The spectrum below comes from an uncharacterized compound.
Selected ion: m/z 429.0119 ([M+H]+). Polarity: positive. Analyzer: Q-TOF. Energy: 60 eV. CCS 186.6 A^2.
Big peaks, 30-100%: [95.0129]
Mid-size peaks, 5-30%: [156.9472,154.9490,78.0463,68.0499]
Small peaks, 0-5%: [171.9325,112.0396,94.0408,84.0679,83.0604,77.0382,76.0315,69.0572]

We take [M+H]+, so the intact neutral weighs 429.0119 - 1.0073 = 428.0046 Da.
Elemental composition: C16H17BrN2O5S, +1.1 ppm, RDBE 9.
Here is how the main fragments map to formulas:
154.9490 C6H4Br+, loss of C10H14N2O5S
95.0129 C5H3O2+, loss of C11H15BrN2O3S
78.0463 C6H6+, loss of C10H12BrN2O5S
68.0499 C4H6N+, loss of C12H12BrNO5S
Record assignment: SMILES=COc1ccc(Br)cc1S(=O)(=O)N1CCN(C(=O)c2ccco2)CC1; formula=C16H17BrN2O5S
